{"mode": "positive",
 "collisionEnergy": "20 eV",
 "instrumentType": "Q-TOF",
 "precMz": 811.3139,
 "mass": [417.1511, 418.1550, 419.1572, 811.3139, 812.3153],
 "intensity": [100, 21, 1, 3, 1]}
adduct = [2M+Na]+
neutral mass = 394.1617
formula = C19H21F3N4O2
